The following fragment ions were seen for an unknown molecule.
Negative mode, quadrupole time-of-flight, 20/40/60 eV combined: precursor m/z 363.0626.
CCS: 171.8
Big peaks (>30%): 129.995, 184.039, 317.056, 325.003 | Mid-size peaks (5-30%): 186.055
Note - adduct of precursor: [M+HCOO]-. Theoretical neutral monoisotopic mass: 318.0650. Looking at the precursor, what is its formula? C14H14F3N2O4S-. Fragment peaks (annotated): 317.056 C13H12F3N2O2S-, 184.039 C9H5F3N-. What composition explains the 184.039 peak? C9H5F3N-. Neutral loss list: CH2O2 (formic acid from the adduct) to 317.056. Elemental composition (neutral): C13H13F3N2O2S. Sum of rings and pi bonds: 7. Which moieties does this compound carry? aniline nitrogen; nitrile; sulfonamide; benzene ring; trifluoromethyl. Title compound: 4-{[4-(trifluoromethyl)-2,3-dihydro-1H-indol-1-yl]sulfonyl}butanenitrile. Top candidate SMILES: N#CCCCS(=O)(=O)N1CCc2c1cccc2C(F)(F)F.
